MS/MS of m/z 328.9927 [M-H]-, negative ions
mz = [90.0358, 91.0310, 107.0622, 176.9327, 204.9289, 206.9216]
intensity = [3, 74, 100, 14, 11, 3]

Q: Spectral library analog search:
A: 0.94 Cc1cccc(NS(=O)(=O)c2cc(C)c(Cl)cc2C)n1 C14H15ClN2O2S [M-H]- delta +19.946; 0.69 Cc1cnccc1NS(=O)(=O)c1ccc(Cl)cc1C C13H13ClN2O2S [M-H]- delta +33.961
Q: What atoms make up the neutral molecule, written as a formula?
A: C13H12Cl2N2O2S
Q: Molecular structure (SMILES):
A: Cc1cccc(NS(=O)(=O)c2cc(Cl)c(Cl)cc2C)n1
Q: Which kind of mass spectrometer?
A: Bruker timsTOF Pro 2
Q: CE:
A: 60 eV
Q: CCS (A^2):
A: 166.8
